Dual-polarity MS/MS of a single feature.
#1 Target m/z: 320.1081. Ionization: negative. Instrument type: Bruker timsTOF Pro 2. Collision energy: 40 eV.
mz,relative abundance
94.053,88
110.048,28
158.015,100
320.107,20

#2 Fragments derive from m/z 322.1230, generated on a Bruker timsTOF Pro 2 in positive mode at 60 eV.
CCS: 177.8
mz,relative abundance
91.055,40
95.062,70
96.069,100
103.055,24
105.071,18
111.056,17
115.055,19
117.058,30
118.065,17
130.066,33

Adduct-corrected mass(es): 321.1154 from 320.1081 as [M-H]-; 321.1157 from 322.1230 as [M+H]+.
Which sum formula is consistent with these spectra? C15H19N3O3S
Label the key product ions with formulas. from the [M+H]+ precursor, 130.066 C9H8N+; 117.058 C8H7N+; 96.069 C5H8N2+; 95.062 C5H7N2+; 91.055 C7H7+
Resolved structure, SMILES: n1[nH]c(C)c(S(=O)(=O)N2CCOC(c3ccccc3)C2)c1C
What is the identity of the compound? 4-[(3,5-dimethyl-1H-pyrazol-4-yl)sulfonyl]-2-phenylmorpholine
